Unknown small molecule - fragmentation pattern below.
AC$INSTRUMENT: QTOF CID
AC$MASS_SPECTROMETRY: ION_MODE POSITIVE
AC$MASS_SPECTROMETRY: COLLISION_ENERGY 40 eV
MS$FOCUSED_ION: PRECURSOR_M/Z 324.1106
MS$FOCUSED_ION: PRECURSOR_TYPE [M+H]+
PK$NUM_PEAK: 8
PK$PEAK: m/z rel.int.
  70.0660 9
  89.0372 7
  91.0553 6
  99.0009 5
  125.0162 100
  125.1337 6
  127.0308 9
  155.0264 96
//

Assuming [M+H]+, subtracting the adduct gives 324.1106 - 1.0073 = 323.1033 Da for the neutral.
53 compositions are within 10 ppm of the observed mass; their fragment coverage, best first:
C14H18N3O4P -0.5 ppm, 100%
C15H18ClN3O3 -1.1 ppm, 100%
C11H19F2N5S2 -5.2 ppm, 100%
C14H18N3O4P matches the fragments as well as C15H18ClN3O3; still, the formula is C15H18ClN3O3 (-1.1 ppm, RDBE 8).
Interpretation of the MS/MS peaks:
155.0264 C8H8ClO+, loss of C7H11N3O2
127.0308 C7H8Cl+, loss of C8H11N3O3
125.0162 C7H6Cl+, loss of C8H13N3O3; chlorobenzyl
89.0372 C7H5+, loss of C8H14ClN3O3
70.0660 C4H8N+, loss of C11H11ClN2O3
For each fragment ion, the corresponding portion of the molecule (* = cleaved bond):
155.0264 *Cc1cc(Cl)ccc1OC
127.0308 *Cc1cc(Cl)ccc1*
125.0162 *Cc1cc(Cl)ccc1*
70.0660 *CN(*)C1CC1
Conclusion: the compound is COc1ccc(Cl)cc1CNC(=O)N1CC(=O)N(C2CC2)C1, formula C15H18ClN3O3.
